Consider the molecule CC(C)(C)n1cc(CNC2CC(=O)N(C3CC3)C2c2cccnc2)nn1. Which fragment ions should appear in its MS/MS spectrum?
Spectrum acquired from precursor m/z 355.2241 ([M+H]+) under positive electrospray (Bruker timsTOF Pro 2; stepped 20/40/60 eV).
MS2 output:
- 91.0552 = 8.7
- 110.0973 = 8.7
- 117.0581 = 12.6 = C8H7N+
- 118.0653 = 25.9 = C8H8N+
- 119.0633 = 8.2
- 145.0771 = 13.1 = C9H9N2+
- 155.1303 = 11.8 = C7H15N4+
- 159.0924 = 12.4 = C10H11N2+
- 171.0922 = 12.7 = C11H11N2+
- 172.0890 = 8.4 = C10H10N3+
- 173.1083 = 27.7 = C11H13N2+
- 201.1032 = 43.2 = C12H13N2O+
- 218.1297 = 13.3 = C12H16N3O+
- 271.1563 = 10.7
- 299.1619 = 100.0 = C15H19N6O+
- 355.2252 = 35.8 = C19H27N6O+
CCS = 191.4
